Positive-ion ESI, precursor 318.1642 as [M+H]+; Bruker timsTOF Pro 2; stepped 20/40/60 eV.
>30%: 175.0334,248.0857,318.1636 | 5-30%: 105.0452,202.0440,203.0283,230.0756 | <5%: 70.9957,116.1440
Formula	C17H23N3OS
Fragments	248.0857 C12H14N3OS+, 230.0756 C12H12N3S+, 203.0283 C10H7N2OS+, 202.0440 C10H8N3S+, 175.0334 C9H7N2S+, 116.1440 C7H18N+
Smiles	CCN(C(=O)Cc1csc(-c2ccccn2)n1)C(C)C(C)C
